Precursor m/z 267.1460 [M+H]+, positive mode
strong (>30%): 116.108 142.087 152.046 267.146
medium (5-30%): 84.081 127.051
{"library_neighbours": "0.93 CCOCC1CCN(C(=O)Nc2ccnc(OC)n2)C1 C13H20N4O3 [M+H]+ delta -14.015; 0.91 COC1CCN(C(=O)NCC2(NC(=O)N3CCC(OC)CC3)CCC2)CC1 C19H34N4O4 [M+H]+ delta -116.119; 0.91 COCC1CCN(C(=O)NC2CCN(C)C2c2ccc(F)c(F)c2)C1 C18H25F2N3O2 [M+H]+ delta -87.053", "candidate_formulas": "C12H18N4O3 (+3.1 ppm), C10H15FN8 (-6.2 ppm), C11H22O7 (+8.2 ppm); 12 CHNOPSFCl formulas within 10 ppm", "formula": "C12H18N4O3", "fragments": "152.046 C6H6N3O2+; 142.087 C7H12NO2+; 116.108 C6H14NO+", "groups": "methoxy; urea; piperidine; pyrimidine", "smiles": "COc1nccc(NC(=O)N2CCCC(OC)C2)n1", "instrument": "Bruker timsTOF Pro 2", "collision_energy": "20 eV", "ccs": "159.5"}
